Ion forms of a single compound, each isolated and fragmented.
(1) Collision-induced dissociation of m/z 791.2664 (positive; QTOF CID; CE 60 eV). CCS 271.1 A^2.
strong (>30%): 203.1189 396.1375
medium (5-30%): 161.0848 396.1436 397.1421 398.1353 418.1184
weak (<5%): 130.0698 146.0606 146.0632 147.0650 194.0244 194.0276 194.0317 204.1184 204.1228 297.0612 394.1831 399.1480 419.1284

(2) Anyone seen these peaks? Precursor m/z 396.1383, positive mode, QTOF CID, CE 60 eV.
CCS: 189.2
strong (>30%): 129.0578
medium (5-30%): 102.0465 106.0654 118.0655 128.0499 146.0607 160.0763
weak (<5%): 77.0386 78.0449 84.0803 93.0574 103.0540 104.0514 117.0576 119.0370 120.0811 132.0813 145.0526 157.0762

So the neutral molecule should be 395.1296 from 791.2664 as [2M+H]+, 395.1310 from 396.1383 as [M+H]+.
Q: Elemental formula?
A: C21H21N3O3S
Q: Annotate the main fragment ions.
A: from the [2M+H]+ precursor, 396.1375 C21H22N3O3S+, 203.1189 C12H15N2O+, 194.0276 C9H8NO2S+, 146.0606 C9H8NO+
Q: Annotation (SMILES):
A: CCN(C1CCN(c2ccccc2)C1=O)S(=O)(=O)c1cccc2cnccc12
Q: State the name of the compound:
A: N-ethyl-N-(2-oxo-1-phenylpyrrolidin-3-yl)isoquinoline-5-sulfonamide
